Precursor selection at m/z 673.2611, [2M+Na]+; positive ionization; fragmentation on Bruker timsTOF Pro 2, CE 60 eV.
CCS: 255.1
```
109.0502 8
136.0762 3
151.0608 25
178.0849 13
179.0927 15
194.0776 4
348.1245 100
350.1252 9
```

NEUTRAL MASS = 325.1348
FORMULA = C16H23NO4S
FRAGMENTS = 348.1245 C16H23NNaO4S+; 178.0849 C8H13NNaO2+
SMILES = Cc1ccc(S(=O)(=O)C(C)C(=O)NCC2CCCO2)c(C)c1
